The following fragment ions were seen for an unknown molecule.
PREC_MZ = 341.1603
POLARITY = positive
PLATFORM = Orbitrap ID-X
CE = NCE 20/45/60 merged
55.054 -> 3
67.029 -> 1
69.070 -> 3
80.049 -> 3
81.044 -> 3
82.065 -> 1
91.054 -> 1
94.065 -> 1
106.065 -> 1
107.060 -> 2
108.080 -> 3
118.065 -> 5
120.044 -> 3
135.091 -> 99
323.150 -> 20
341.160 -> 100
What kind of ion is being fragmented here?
[M+H]+
What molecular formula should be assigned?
C18H20N4O3
Proposed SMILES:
COC(=O)c1ccc(NC(=O)c2cc(N3CCCCC3)ncn2)cc1
